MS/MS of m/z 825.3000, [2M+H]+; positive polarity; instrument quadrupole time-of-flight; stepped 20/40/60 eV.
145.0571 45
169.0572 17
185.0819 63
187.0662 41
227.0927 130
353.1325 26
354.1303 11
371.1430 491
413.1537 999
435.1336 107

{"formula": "C20H18F2N6O2", "precursor_ion": "C40H37F4N12O4+", "rdbe": "14", "smiles": "CC(=O)Nc1cc(F)c(F)cc1NC(=O)CCc1c(C)nc2c(C#N)cnn2c1C"}
